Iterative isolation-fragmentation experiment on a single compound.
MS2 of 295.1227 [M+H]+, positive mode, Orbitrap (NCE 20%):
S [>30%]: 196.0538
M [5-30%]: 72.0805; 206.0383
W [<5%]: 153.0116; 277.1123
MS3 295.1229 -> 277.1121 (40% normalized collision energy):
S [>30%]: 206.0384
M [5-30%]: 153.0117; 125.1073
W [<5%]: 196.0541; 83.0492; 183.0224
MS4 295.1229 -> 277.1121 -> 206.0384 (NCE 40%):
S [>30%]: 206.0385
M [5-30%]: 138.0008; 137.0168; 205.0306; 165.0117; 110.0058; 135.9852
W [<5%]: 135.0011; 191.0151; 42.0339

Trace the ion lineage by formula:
C13H19N4O2S+ -(H2O)-> C13H17N4OS+ -(C4H9N)-> C9H8N3OS+
1. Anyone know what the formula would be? C13H18N4O2S
2. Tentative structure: CCCC(N)C(=O)N(C)Cc1nc(=O)c2sccc2[nH]1
